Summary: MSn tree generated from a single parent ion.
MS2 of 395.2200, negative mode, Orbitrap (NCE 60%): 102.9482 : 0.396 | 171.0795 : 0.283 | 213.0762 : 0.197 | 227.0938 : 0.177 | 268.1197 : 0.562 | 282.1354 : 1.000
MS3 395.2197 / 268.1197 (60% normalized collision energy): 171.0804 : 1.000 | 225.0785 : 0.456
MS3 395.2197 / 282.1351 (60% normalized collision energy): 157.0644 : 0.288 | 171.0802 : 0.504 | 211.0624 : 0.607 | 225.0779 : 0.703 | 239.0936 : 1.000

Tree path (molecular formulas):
C21H27N6O2-, minus C7H13NO gives C14H14N5O-
C21H27N6O2-, minus C6H11NO gives C15H16N5O-
{"adduct": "[M-H]-", "formula": "C21H28N6O2", "smiles": "CNc1ncnc2cc(C(=O)N3CCN(CC(=O)N4CCCCC4)CC3)ccc12"}
